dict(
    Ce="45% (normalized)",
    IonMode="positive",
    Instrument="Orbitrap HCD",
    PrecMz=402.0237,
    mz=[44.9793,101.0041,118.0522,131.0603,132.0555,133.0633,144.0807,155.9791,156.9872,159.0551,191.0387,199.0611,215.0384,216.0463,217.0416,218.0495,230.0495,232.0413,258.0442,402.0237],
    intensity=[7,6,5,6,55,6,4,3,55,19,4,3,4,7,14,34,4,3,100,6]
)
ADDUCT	[M+H]+
PRECURSOR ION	C17H13ClN5OS2+
FRAGMENTS	258.0442 C11H8N5OS+, 230.0495 C10H8N5S+, 218.0495 C9H8N5S+, 156.9872 C7H6ClS+, 44.9793 CHS+
FORMULA	C17H12ClN5OS2
RDBE	14
SMILES	O=C(CSc1ccc(Cl)cc1)Nc1ccc(-c2nn3cnnc3s2)cc1
